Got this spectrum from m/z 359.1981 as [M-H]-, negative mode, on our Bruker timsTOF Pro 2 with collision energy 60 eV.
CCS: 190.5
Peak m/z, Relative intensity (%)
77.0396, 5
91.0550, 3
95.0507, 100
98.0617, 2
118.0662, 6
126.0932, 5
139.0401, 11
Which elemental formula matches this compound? C20H28N2O4. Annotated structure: CN(CC1(O)CCN(Cc2ccccc2)C1)C(=O)CC1(CC(=O)O)CC1. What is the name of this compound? 2-[1-({[(1-benzyl-3-hydroxypyrrolidin-3-yl)methyl](methyl)carbamoyl}methyl)cyclopropyl]acetic acid.
